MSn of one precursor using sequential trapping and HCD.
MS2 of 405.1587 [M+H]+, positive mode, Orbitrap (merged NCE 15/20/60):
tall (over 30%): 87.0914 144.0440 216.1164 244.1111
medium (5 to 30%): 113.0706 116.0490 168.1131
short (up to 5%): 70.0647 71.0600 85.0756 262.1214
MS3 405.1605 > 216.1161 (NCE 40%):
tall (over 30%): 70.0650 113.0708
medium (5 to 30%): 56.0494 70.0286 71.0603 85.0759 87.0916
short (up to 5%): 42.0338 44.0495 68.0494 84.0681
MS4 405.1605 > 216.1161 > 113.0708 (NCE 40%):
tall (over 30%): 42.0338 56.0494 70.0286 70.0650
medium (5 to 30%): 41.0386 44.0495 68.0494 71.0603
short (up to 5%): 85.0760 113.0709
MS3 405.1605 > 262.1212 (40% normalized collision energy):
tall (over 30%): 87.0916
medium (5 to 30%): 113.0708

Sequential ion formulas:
C19H25N4O4S+ -(C10H7NO3)-> C9H18N3OS+ -(C4H9NS)-> C5H9N2O+
C19H25N4O4S+ -(C9H5NO)-> C10H20N3O3S+
Which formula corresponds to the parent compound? C19H24N4O4S
Tentative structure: CSCCC(NC(=O)N1CCN(C(=O)c2c[nH]c3ccccc23)CC1)C(=O)O
